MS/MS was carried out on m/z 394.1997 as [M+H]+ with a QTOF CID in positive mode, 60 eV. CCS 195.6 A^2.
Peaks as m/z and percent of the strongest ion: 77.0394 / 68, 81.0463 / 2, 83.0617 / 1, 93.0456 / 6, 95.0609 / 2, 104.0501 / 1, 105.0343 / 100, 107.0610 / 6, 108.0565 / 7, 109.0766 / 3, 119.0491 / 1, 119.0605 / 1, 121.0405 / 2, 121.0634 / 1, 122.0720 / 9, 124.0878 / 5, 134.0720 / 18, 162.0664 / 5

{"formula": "C20H23N7O2", "smiles": "C1CC(NC(=O)c2nnn(-c3ccn(C)n3)c2C)CCN1C(=O)c1ccccc1"}
